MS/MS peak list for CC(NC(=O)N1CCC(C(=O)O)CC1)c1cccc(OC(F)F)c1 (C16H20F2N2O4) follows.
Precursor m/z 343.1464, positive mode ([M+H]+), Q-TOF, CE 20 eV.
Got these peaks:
84.0813  2 "C5H10N+"
112.0763  29 "C6H10NO+"
130.0868  100 "C6H12NO2+"
156.0660  9 "C7H10NO3+"
171.0619  9 "C9H9F2O+"
173.0927  10 "C7H13N2O3+"
343.1474  34 "C16H21F2N2O4+"
